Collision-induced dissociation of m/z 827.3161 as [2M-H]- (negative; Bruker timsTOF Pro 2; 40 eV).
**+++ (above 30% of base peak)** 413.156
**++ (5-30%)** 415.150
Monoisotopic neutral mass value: 414.1613
Empirical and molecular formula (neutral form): C22H26N2O4S
